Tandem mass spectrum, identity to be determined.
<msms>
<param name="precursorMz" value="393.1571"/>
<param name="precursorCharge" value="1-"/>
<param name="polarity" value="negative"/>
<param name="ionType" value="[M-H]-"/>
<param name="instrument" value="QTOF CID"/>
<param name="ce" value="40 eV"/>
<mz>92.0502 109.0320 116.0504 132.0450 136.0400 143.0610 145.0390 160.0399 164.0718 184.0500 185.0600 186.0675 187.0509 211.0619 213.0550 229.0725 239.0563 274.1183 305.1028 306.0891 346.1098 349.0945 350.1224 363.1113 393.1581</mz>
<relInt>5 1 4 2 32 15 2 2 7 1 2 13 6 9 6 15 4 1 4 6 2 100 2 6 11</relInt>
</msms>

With [M-H]- as the ion type, we get M = 393.1571 + 1.0073 = 394.1644.
Accurate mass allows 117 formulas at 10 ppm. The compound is C21H22N4O4 (+0.7 ppm, 13 rings plus double bonds).
Diagnostic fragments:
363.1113 C19H15N4O4-, loss of C2H6
349.0945 C18H13N4O4-, loss of C3H8
229.0725 C11H9N4O2-, loss of C10H12O2
211.0619 C11H7N4O-, loss of C10H14O3
186.0675 C10H8N3O-, loss of C11H13NO3
164.0718 C9H10NO2-, loss of C12H11N3O2
143.0610 C9H7N2-, loss of C12H14N2O4
Substructure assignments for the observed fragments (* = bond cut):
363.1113 *Oc1cc(CNC(=O)c2cc(C(N)=O)n(-c3ccccc3)n2)ccc1OC
349.0945 *Oc1ccc(CNC(=O)c2cc(C(N)=O)n(-c3ccccc3)n2)cc1O*
229.0725 *NC(=O)c1cc(C(N)=O)n(-c2ccccc2)n1
186.0675 *c1cc(C(N)=O)n(-c2ccccc2)n1
Answer: C21H22N4O4, C(N)(=O)c1cc(C(=O)NCc2ccc(OC)c(OCC)c2)nn1-c1ccccc1
